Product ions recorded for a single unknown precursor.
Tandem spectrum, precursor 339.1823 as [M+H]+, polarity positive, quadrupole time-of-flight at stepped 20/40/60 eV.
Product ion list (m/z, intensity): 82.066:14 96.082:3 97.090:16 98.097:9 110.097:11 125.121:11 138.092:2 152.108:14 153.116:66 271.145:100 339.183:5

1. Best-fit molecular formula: C19H22N4O2
2. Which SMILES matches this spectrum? CC(Oc1ccc(C#N)cc1)C(=O)N1CCCCC1Cn1cccn1
